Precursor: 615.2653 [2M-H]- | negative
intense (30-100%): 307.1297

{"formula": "C15H20N2O5", "precursor_ion": "C30H39N4O10-", "instrument": "Bruker timsTOF Pro 2", "collision_energy": "20 eV", "ccs": "231.9"}
